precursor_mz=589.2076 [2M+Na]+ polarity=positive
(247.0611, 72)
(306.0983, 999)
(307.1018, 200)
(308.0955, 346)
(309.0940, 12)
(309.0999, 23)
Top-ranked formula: C13H18ClN3O2
State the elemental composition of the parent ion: C26H36Cl2N6NaO4+
Equivalents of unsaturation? 6
Which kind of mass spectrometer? Bruker timsTOF Pro 2
Collision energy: 40 eV
Collision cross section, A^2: 230.4
